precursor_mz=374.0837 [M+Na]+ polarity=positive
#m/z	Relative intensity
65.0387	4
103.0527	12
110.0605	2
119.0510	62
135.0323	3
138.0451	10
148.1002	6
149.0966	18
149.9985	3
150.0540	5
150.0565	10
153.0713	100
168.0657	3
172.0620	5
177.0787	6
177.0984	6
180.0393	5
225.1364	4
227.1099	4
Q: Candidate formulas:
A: C17H18FNO4S (+1.2 ppm), C10H22ClNO10 (+3.6 ppm), C9H19F2N3O7S (+9.4 ppm); 94 CHNOPSFCl formulas within 10 ppm
Q: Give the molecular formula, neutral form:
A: C17H18FNO4S
Q: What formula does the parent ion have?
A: C17H18FNNaO4S+
Q: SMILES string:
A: COc1ccc(C(C)NS(=O)(=O)c2ccc3c(c2)CCO3)cc1F
Q: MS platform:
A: Bruker timsTOF Pro 2
Q: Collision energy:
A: 40 eV
Q: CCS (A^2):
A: 188.4
